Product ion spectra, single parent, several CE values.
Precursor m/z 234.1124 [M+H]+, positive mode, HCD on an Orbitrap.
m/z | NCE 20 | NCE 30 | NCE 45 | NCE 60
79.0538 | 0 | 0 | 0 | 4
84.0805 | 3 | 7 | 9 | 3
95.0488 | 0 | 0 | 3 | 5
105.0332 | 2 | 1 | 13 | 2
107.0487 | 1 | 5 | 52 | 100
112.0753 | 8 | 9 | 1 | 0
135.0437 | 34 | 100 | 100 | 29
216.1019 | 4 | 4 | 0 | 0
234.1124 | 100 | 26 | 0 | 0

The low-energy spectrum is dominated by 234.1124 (C13H16NO3+), the high-energy spectrum by 107.0487 (C7H7O+).
Fragments	135.0437 C8H7O2+; 107.0487 C7H7O+; 105.0332 C7H5O+
Formula	C13H15NO3
Smiles	O=C(O)c1ccc(CN2CCCCC2=O)cc1
